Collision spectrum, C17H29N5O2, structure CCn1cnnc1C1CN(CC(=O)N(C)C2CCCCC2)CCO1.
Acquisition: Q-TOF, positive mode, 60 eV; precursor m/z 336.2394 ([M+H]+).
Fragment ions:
strong (>30%): 96.0563 [C4H6N3+] 98.0606 [C5H8NO+] 124.0875 [C6H10N3+]
weak (<5%): 195.1251 [C9H15N4O+]
Ion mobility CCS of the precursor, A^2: 182.8
